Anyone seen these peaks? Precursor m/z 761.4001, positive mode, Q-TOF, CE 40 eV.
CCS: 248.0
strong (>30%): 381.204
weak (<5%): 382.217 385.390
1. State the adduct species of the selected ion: [2M+H]+
2. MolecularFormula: C20H24N6O2
